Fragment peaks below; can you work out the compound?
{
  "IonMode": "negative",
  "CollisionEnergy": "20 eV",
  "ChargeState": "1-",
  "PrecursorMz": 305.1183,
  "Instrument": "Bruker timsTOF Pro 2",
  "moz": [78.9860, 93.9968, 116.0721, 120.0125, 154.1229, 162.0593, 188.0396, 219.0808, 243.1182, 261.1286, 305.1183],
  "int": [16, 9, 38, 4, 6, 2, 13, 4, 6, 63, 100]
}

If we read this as [M-H]-, the neutral should be 305.1183 + 1.0073 = 306.1256 Da.
Considering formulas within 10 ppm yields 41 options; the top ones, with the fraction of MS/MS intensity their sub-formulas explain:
C11H20FN4O3P -0.4 ppm, 78%
C10H16F2N6O3 +1.2 ppm, 82%
C12H22N2O5S +2.1 ppm, 96%
C14H19N4O2P +3.3 ppm, 77%
C13H15FN6O2 +5.0 ppm, 77%
m/z 78.9860 is explained by C12H22N2O5S as CH3O2S-; no subformula of C10H16F2N6O3 matches it.
Given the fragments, C12H22N2O5S is the most plausible formula (+2.1 ppm; RDBE 3).
Explaining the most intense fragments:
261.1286 C11H21N2O3S-, loss of carbon dioxide (CO2)
243.1182 C11H19N2O2S-, loss of CH2O3
188.0396 C7H10NO3S-, loss of C5H11NO2
154.1229 C9H16NO-, loss of C3H5NO4S
116.0721 C5H10NO2-, loss of C7H11NO3S
93.9968 CH4NO2S-, loss of C11H17NO3
78.9860 CH3O2S-, loss of C11H18N2O3
Which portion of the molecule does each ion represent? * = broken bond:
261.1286 *CN(C(=O)C1CCN(S(C)(=O)=O)CC1)C(C)C
188.0396 *C(=O)C1CCN(S(C)(=O)=O)CC1
116.0721 *N(CC(=O)O)C(C)C
93.9968 *N(*)S(C)(=O)=O
We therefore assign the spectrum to CC(C)N(CC(=O)O)C(=O)C1CCN(S(C)(=O)=O)CC1, a compound of formula C12H22N2O5S.
